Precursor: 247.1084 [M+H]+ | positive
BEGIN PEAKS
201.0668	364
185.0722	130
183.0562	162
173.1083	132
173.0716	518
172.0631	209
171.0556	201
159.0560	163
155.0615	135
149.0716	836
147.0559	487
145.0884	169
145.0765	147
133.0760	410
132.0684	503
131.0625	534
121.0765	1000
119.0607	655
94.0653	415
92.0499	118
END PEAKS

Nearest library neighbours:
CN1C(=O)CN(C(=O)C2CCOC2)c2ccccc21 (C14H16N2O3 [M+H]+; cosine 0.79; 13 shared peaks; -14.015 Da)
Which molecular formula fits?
C13H14N2O3
Product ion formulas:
173.0716 C10H9N2O+, 149.0716 C8H9N2O+, 147.0559 C8H7N2O+, 132.0684 C8H8N2+, 131.0625 C8H7N2+, 121.0765 C7H9N2+, 119.0607 C7H7N2+, 94.0653 C6H8N+
Neutral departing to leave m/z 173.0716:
C3H6O2
Which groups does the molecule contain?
amide; lactam; benzene ring
Candidate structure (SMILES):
O=C1CN(C(=O)C2CCOC2)c2ccccc2N1
Which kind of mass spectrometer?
Bruker timsTOF Pro 2
Which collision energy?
40 eV
Collision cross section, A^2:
153.2
